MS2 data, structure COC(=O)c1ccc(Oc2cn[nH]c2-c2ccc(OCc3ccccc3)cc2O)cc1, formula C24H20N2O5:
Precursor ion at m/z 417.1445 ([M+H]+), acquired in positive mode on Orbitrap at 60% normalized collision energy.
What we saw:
65.038 0.04; 91.054 1.00; 147.055 0.09; 175.050 0.08; 268.085 0.04; 269.093 0.02; 270.076 0.03
